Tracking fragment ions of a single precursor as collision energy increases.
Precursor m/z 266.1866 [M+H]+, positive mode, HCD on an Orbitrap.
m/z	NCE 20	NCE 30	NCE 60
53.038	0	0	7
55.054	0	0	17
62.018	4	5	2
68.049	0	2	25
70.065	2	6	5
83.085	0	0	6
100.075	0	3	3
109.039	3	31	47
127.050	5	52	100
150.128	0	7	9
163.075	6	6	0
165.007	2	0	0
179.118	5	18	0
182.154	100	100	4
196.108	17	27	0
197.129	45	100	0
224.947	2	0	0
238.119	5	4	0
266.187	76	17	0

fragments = 196.108 C9H14N3O2+, 179.118 C10H15N2O+, 109.039 C5H5N2O+, 68.049 C4H6N+, 55.054 C4H7+
formula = C14H23N3O2
smiles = CCC(CC)n1nc(C(=O)N2CC(C)(O)C2)cc1C
